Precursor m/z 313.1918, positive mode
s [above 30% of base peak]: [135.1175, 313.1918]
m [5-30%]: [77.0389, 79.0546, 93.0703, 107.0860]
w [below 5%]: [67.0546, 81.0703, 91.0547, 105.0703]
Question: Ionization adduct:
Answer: [M+H]+
Question: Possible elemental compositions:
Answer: C19H24N2O2 (+2.4 ppm), C13H26F2N2O4 (-4.9 ppm), C13H29ClN2O4 (+9.4 ppm); 26 CHNOPSFCl formulas within 10 ppm
Question: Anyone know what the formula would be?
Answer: C19H24N2O2
Question: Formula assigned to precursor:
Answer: C19H25N2O2+
Question: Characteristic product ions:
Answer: 77.0389 = phenyl
Question: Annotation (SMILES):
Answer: CC(=O)Nc1cccc(C(=O)NC23CC4CC(CC(C4)C2)C3)c1
Question: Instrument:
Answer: Bruker timsTOF Pro 2
Question: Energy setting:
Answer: stepped 20/40/60 eV
Question: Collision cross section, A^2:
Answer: 181.3
